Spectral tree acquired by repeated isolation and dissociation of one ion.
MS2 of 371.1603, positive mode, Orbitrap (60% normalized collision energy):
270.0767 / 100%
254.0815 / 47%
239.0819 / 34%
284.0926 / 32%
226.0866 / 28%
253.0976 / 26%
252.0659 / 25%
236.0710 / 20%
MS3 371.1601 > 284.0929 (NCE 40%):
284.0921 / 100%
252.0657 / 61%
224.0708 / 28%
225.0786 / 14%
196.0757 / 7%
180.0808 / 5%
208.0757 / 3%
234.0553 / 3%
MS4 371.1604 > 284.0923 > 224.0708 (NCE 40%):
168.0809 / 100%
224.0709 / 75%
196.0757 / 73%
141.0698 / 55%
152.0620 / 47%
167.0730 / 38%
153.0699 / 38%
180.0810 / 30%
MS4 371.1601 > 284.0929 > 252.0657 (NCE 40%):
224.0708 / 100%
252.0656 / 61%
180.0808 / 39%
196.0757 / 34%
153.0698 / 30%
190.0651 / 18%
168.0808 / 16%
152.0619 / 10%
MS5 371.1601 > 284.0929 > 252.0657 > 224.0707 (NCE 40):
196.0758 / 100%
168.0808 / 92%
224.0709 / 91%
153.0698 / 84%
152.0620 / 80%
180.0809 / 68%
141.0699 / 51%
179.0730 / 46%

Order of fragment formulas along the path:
C20H23N2O5+ -(C4H9NO)-> C16H14NO4+ -(C2H4O2)-> C14H10NO2+
C20H23N2O5+ -(C4H9NO)-> C16H14NO4+ -(CH4O)-> C15H10NO3+ -(CO)-> C14H10NO2+
1. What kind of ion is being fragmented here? [M+H]+
2. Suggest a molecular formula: C20H22N2O5
3. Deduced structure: O(CC(C)C)C(=O)c1c(C)nc(C)c(C(=O)OC)c1-c1ccccc1N=O
4. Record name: Dehydronitrosonisoldipine
